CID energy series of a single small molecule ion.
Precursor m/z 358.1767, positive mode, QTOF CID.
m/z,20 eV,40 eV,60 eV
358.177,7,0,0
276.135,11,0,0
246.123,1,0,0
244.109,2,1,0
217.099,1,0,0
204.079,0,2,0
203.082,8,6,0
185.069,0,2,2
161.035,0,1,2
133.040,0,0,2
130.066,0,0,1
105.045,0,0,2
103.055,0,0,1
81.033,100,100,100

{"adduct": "[M+H]+", "fragments": "276.135 C14H18N3O3+; 81.033 C5H5O+", "formula": "C19H23N3O4", "smiles": "CCCc1noc2nc(C)cc(C(=O)N(CCOC)Cc3ccco3)c12"}
